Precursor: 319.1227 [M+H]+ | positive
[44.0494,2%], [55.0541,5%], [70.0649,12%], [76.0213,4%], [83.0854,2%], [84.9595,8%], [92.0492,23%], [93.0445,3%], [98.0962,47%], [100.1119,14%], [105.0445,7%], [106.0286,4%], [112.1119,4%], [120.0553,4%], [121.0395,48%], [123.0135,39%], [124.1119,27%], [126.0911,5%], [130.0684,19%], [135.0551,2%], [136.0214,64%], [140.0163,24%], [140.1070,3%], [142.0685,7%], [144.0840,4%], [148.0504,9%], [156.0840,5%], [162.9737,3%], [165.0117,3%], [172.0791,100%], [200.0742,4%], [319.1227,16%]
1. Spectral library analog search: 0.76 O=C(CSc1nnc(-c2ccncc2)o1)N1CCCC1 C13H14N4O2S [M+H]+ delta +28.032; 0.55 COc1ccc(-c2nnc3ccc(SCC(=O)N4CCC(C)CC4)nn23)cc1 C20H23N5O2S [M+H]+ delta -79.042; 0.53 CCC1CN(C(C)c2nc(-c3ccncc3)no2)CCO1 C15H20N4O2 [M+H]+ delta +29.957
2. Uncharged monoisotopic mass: 318.1150
3. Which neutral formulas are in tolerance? C10H21F2N2O5P (-0.6 ppm), C15H24ClO3P (+0.8 ppm), C23H14N2 (-0.9 ppm), C15H18N4O2S (+1.2 ppm), C20H15FN2O (-4.5 ppm); 27 CHNOPSFCl formulas within 5 ppm
4. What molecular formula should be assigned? C15H18N4O2S
5. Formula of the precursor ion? C15H19N4O2S+
6. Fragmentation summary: 172.0791 C8H14NOS+; 123.0135 C6H5NS+; 98.0962 C6H12N+
7. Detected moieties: amide, thioether, pyridine
8. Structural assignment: O=C(CSc1nnc(-c2ccncc2)o1)N1CCCCCC1
9. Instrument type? Orbitrap ID-X
10. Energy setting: NCE 45
